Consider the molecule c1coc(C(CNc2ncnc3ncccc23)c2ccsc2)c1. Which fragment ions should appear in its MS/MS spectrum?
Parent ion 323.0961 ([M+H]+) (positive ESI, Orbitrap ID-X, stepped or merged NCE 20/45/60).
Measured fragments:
m/e,Relative [%],annotation
115.0541,25,
131.0477,16,C7H5N3+
134.0184,8,C8H6S+
147.0664,13,C7H7N4+
149.0418,10,C9H9S+
159.0665,44,C8H7N4+
160.0742,24,C8H8N4+
323.0961,100,C17H15N4OS+
